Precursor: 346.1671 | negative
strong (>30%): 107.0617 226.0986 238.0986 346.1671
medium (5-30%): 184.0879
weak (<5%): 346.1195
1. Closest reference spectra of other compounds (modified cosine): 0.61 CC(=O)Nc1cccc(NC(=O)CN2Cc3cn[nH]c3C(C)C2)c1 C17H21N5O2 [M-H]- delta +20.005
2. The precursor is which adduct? [M-H]-
3. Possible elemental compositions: C20H21N5O (-0.7 ppm), C20H29NS2 (+0.7 ppm), C12H25N7O3S (+1.2 ppm), C9H24ClF2N9O (-4.8 ppm); 20 CHNOPSFCl formulas within 5 ppm
4. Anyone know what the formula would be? C20H21N5O
5. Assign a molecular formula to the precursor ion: C20H20N5O-
6. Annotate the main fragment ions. 238.0986 C14H12N3O-, 226.0986 C13H12N3O-, 184.0879 C11H10N3-, 107.0617 C6H7N2-
7. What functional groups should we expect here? amide, benzene ring, pyridine
8. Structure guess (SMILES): Cc1ccnc(NC(=O)C2CCc3nnc(-c4cccc(C)c4)n3C2)c1
9. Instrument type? Orbitrap ID-X
10. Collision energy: NCE 20%
